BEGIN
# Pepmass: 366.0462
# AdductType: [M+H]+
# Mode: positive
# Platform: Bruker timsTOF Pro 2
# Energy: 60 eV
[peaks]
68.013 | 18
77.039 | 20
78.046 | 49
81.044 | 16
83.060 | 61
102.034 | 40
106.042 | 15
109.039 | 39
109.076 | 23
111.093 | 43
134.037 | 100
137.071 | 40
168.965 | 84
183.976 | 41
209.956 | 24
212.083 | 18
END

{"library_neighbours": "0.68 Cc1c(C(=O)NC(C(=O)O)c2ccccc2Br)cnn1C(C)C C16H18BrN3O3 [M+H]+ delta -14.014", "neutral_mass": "365.0375", "formula": "C15H16BrN3O3", "fragments": "183.976 C7H7BrN+; 168.965 C7H6Br+; 137.071 C7H9N2O+; 134.037 C6H4N3O+; 111.093 C6H11N2+; 102.034 C7H4N+; 83.060 C4H7N2+; 78.046 C6H6+", "name": "2-(2-bromophenyl)-2-[(1-ethyl-3-methyl-1H-pyrazol-4-yl)formamido]acetic acid", "smiles": "c1(Br)ccccc1C(NC(=O)c1cn(CC)nc1C)C(=O)O"}
